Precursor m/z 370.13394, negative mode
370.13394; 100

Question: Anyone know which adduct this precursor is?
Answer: [M+Cl]-
Question: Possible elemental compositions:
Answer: C15H24F3N3S (+0.7 ppm), C9H24ClF2N7O2 (-0.8 ppm), C20H21N3O2 (+3.5 ppm); 20 CHNOPSFCl formulas within 5 ppm
Question: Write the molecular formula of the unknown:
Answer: C20H21N3O2
Question: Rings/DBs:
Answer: 12
Question: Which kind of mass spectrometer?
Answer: Orbitrap ID-X
Question: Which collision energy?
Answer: NCE 15/20/60 merged
